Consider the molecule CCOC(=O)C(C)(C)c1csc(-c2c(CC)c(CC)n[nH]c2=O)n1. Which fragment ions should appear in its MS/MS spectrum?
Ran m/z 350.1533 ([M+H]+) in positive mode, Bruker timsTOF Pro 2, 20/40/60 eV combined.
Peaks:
- above 30% of base peak: 276.1179, 350.1539
- 5-30%: 176.0538, 178.0984
- below 5%: 260.0869
Collision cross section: 182.8
